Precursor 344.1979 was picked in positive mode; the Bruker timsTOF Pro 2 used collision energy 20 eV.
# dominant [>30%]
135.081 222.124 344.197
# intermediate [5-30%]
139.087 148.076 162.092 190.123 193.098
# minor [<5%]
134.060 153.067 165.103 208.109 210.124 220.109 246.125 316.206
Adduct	[M+H]+
Fragments	222.124 C11H16N3O2+, 208.109 C10H14N3O2+, 193.098 C10H13N2O2+, 190.123 C12H16NO+, 162.092 C10H12NO+, 153.067 C7H9N2O2+, 148.076 C9H10NO+, 135.081 C9H11O+
Formula	C19H25N3O3
Rdbe	9
Smiles	CC1CC1c1ccc(CN(Cc2cc(=O)n(C)c(=O)n2C)C2CC2)o1
